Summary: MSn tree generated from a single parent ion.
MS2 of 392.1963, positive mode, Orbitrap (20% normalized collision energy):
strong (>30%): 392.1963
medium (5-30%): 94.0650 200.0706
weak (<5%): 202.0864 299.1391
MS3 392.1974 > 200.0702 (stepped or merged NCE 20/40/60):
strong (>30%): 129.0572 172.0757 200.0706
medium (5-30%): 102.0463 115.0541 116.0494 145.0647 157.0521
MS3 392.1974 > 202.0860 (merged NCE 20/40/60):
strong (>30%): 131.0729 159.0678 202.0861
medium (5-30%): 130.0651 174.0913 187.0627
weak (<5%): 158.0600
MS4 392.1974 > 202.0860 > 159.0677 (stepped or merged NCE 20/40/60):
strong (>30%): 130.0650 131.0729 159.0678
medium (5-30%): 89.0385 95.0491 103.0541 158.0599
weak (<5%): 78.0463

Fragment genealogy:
C23H26N3O3+ -(C11H16N2O)-> C12H10NO2+
C23H26N3O3+ -(C11H14N2O)-> C12H12NO2+ -(C2H3O)-> C10H9NO+
Adduct	[M+H]+
Formula	C23H25N3O3
Smiles	C1CN(C(=O)c2cc3ccc(OC)cc3nc2C)CCC1(O)Cc1ccncc1
